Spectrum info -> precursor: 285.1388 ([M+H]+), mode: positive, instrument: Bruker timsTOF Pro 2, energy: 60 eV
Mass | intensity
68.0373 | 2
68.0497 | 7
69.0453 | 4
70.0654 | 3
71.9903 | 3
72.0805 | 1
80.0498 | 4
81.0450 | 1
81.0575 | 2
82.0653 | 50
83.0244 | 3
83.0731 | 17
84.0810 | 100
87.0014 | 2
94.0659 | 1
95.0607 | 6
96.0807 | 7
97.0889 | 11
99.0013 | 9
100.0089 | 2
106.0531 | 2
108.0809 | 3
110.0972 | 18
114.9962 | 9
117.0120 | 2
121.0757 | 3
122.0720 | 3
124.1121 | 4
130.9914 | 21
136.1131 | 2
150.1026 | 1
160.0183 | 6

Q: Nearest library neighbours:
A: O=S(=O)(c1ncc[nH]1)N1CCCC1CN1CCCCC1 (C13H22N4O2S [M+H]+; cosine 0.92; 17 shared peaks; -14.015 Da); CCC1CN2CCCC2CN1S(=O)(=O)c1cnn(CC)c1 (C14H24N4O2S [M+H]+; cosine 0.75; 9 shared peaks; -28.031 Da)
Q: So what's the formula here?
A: C12H20N4O2S
Q: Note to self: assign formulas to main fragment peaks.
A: 130.9914 C3H3N2O2S+; 114.9962 C3H3N2OS+; 110.0972 C7H12N+; 97.0889 C6H11N+; 96.0807 C6H10N+; 84.0810 C5H10N+; 83.0731 C5H9N+; 82.0653 C5H8N+
Q: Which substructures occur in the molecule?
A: tertiary amine; sulfonamide; pyrrolidine; imidazole
Q: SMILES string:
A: O=S(=O)(c1ncc[nH]1)N1CCCC1CN1CCCC1
Q: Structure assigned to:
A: 2-({2-[(pyrrolidin-1-yl)methyl]pyrrolidin-1-yl}sulfonyl)-1H-imidazole
